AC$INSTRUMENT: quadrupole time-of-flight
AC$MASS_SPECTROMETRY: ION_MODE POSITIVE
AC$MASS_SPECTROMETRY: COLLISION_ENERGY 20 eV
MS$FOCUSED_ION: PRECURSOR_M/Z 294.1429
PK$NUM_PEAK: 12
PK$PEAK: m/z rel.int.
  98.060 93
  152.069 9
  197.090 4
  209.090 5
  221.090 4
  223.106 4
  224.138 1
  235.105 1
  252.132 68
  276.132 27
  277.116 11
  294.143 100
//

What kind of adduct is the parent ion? [M+H]+
MONOISOTOPIC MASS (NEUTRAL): 293.1351
Precursor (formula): C12H19F3N3O2+
Determine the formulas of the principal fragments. 277.116 C12H16F3N2O2+; 276.132 C12H17F3N3O+; 252.132 C10H17F3N3O+; 223.106 C9H14F3N2O+; 209.090 C8H12F3N2O+; 197.090 C7H12F3N2O+; 152.069 C6H9F3N+; 98.060 C5H8NO+
Can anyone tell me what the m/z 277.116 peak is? C12H16F3N2O2+
What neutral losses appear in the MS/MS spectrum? H3N (ammonia) to 277.116; H2O (water) to 276.132
Chemical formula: C12H18F3N3O2
Calc. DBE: 4
Moieties: lactam; tertiary amine; trifluoromethyl
SMILES: O=C1CCN(C2CCCN(CC(F)(F)F)C2=O)CCN1
